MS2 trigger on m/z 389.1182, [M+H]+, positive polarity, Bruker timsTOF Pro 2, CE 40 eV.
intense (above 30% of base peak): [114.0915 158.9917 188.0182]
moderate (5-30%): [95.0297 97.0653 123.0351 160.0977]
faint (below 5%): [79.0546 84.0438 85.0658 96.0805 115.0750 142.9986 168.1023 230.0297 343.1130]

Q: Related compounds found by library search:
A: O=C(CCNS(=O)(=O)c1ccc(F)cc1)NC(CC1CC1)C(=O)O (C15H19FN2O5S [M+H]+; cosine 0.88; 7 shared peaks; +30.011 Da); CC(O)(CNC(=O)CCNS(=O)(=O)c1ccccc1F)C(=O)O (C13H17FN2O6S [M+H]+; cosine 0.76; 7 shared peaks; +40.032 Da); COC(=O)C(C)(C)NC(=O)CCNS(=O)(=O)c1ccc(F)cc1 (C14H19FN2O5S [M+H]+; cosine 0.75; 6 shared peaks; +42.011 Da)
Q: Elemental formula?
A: C16H21FN2O6S
Q: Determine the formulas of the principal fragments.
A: 188.0182 C7H7FNO2S+; 160.0977 C7H14NO3+; 114.0915 C6H12NO+; 97.0653 C6H9O+; 95.0297 C6H4F+; 85.0658 C5H9O+
Q: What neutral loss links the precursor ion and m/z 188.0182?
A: C9H15NO4
Q: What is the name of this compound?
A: 2-[3-(4-fluorobenzenesulfonamido)propanamido]-2-(oxan-3-yl)acetic acid
Q: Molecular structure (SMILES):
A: O=C(CCNS(=O)(=O)c1ccc(F)cc1)NC(C(=O)O)C1CCCOC1
